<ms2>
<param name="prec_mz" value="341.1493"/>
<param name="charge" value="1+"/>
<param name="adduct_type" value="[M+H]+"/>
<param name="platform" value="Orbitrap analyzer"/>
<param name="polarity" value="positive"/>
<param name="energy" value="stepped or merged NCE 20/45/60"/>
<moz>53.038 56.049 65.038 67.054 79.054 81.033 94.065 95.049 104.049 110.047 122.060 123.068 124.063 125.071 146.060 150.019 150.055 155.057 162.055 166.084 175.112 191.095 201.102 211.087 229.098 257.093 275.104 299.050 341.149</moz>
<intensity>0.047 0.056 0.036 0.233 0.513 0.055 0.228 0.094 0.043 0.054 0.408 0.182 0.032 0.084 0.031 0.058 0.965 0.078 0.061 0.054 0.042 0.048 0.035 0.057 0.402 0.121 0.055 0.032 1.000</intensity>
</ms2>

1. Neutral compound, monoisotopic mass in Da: 340.1423
2. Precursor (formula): C19H21N2O4+
3. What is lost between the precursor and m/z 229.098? C6H8O2
4. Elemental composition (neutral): C19H20N2O4
5. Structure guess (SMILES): CCc1cc(C(=O)Nc2ccc3c(c2)OC2(CCCC2)O3)cc(=O)[nH]1
